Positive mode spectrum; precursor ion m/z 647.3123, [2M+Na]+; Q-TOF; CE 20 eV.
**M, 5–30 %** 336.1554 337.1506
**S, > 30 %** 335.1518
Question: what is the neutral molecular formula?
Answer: C14H24N4O2S
Question: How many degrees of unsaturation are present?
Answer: 5
